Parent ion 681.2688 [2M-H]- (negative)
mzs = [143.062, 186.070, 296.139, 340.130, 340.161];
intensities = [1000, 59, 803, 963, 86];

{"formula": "C18H19N3O4", "fragments": "340.130 C18H18N3O4-, 296.139 C17H18N3O2-, 143.062 C9H7N2-", "rdbe": "11", "smiles": "C1N(C(=O)c2ccn(-c3ccccc3)n2)CC2COCCC12C(=O)O", "instrument": "Bruker timsTOF Pro 2", "collision_energy": "60 eV", "ccs": "243.4"}
